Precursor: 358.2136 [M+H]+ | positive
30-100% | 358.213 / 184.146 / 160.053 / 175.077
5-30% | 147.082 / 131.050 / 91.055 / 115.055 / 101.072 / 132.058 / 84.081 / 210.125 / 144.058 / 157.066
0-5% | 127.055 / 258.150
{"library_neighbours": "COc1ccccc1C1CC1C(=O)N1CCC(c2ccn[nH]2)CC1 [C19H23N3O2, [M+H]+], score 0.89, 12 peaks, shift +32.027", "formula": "C20H27N3O3", "precursor_ion": "C20H28N3O3+", "diagnostic_ions": "91.055 = benzyl/tropylium; 84.081 = tetrahydropyridinium (piperidine type)", "rdbe": "9", "smiles": "COc1ccccc1C1CC1C(=O)N1CCC(N2CCCNC2=O)CC1", "instrument": "Bruker timsTOF Pro 2", "collision_energy": "20/40/60 eV combined"}
